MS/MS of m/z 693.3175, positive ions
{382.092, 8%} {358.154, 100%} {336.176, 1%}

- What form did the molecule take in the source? [2M+Na]+
- Elemental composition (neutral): C20H21N3O2
- Write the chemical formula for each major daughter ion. 358.154 C20H21N3NaO2+
- Instrument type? Bruker timsTOF Pro 2
- Collision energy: 20 eV
- Collision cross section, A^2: 257.3
